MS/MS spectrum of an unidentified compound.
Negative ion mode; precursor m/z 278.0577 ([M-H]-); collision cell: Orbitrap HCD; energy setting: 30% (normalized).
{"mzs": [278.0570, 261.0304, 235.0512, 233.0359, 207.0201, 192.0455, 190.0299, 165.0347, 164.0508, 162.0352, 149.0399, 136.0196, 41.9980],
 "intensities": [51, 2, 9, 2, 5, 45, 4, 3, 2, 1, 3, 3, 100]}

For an [M-H]- ion, the uncharged species has mass 278.0577 + 1.0073 = 279.0650 Da.
Of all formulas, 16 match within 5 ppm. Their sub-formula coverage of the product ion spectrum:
C8H15ClN5O2P -0.8 ppm, 94%
C10H12F3N3OS -1.2 ppm, 71%
C9H15Cl2N5O -1.4 ppm, 66%
C12H10FN3O4 -2.0 ppm, 100%
C11H13F3NO2P +4.9 ppm, 88%
Fragment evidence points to C12H10FN3O4; deviation -2.0 ppm, 9 rings plus double bonds.
Annotated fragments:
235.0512 C11H8FN2O3-, loss of isocyanic acid (CHNO)
192.0455 C10H7FNO2-, loss of C2H2N2O2
190.0299 C10H5FNO2-, loss of C2H4N2O2
41.9980 CNO-, loss of C11H9FN2O3; cyanate
Cleaved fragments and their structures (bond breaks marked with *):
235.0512 *C1CC2(NC(=O)NC2=O)c2cc(F)ccc2O1
192.0455 *C1(*)CC(C(N)=O)Oc2ccc(F)cc21
190.0299 *C1(*)CC(C(N)=O)Oc2ccc(F)cc21
These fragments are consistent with Fidarestat, C12H10FN3O4 (NC(=O)C1CC2(NC(=O)NC2=O)c2cc(F)ccc2O1).
